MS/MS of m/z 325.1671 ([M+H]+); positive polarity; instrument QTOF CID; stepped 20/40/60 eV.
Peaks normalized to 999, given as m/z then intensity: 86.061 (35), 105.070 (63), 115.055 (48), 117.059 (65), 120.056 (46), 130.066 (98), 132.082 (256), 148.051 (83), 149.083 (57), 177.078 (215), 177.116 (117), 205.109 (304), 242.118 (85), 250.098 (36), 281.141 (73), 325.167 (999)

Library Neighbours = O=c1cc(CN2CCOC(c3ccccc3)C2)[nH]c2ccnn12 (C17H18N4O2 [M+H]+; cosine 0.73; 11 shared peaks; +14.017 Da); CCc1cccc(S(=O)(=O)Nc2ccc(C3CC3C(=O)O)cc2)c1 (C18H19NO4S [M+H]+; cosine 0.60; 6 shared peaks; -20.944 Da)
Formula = C18H20N4O2
Smiles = O=c1cc(CN2CCCOC(c3ccccc3)C2)[nH]c2ccnn12
